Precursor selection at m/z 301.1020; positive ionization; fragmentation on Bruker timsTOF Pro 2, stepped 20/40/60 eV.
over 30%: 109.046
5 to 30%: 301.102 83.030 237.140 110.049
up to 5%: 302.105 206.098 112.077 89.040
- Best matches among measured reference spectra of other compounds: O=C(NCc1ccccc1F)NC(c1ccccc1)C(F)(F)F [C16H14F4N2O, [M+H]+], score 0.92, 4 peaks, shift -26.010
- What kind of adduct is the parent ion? [M+H]+
- Assigned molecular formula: C13H17FN2O3S
- What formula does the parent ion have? C13H18FN2O3S+
- List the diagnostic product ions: 109.046 = fluorobenzyl
- Structure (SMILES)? CN1CC(NS(=O)(=O)Cc2cccc(F)c2)CCC1=O
